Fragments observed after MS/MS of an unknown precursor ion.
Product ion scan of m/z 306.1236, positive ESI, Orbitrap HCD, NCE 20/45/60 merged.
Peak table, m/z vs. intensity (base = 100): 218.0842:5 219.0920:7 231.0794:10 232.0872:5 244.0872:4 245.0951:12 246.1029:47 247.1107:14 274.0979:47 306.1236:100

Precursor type [M+H]+; M(neutral) = 306.1236 - 1.0073 = 305.1163 Da.
Candidates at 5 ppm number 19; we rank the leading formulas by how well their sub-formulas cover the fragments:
C10H16F5N3O2 +0.2 ppm, 100%
C18H15N3O2 -0.3 ppm, 100%
C9H17FN7O2P -0.7 ppm, 100%
C8H13F2N9O2 +1.0 ppm, 100%
C11H20F4NO2P -1.5 ppm, 100%
Coverage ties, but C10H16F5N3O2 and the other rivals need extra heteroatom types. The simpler C18H15N3O2 is right (-0.3 ppm; RDBE 13).
Breaking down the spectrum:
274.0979 C17H12N3O+, loss of methanol (CH4O)
246.1029 C16H12N3+, loss of C2H4O2
244.0872 C16H10N3+, loss of C2H6O2
232.0872 C15H10N3+, loss of C3H6O2
Fragment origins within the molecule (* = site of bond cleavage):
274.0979 *C(=O)c1c(-c2ccccc2)nc2n(C)c3ccccc3n12
246.1029 *c1c(-c2ccccc2)nc2n(C)c3ccccc3n12
244.0872 *c1c(-c2ccccc2)nc2n(C)c3ccccc3n12
232.0872 *c1c(-c2ccccc2)nc2n(*)c3ccccc3n12
Candidate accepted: COC(=O)c1c(-c2ccccc2)nc2n(C)c3ccccc3n12, C18H15N3O2.
